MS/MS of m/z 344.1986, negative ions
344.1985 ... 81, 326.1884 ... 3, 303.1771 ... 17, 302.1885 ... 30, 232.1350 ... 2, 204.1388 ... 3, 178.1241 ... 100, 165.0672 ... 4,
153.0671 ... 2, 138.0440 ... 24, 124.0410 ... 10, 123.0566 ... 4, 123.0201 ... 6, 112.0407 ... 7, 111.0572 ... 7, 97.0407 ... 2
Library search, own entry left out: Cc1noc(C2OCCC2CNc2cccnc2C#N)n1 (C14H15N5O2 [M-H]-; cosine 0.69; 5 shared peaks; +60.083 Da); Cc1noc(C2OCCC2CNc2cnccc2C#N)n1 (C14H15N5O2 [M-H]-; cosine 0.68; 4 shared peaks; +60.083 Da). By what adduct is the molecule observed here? [M-H]-. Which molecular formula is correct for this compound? C19H27N3O3. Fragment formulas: 302.1885 C17H24N3O2-; 178.1241 C11H16NO-; 138.0440 C6H6N2O2-; 124.0410 C6H6NO2-; 111.0572 C5H7N2O-. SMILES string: Cc1noc(C)c1NC(=O)CCNC(=O)C12CC3CC(CC(C3)C1)C2. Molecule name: 3-[(adamantan-1-yl)formamido]-N-(3,5-dimethyl-1,2-oxazol-4-yl)propanamide. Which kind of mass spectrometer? Bruker timsTOF Pro 2. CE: stepped 20/40/60 eV. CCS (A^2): 188.6.
